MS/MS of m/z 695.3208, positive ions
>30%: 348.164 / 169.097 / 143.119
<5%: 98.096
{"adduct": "[2M+H]+", "neutral_mass": "347.1569", "formula": "C14H20F3N5O2", "precursor_ion": "C28H41F6N10O4+", "fragments": "348.164 C14H21F3N5O2+, 169.097 C8H13N2O2+, 143.119 C7H15N2O+, 98.096 C6H12N+", "rdbe": "6", "smiles": "CCN1CCCC(NC(=O)Nc2cnn(CC)c2C(F)(F)F)C1=O", "instrument": "Bruker timsTOF Pro 2", "collision_energy": "40 eV", "ccs": "245.2"}
